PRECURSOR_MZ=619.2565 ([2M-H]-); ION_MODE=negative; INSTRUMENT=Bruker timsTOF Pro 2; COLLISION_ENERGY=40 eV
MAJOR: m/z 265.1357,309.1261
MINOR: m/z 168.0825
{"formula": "C18H18N2O3", "groups": "carboxylic acid; amide; benzene ring; pyridine; pyrrolidine", "smiles": "Cc1ccc(-c2cncc(C(=O)N3CCC(C(=O)O)C3)c2)cc1"}
